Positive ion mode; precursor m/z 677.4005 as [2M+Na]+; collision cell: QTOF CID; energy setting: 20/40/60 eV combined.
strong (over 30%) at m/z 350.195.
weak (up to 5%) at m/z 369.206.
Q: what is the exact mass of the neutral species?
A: 327.2059
Q: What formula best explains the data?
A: C18H25N5O
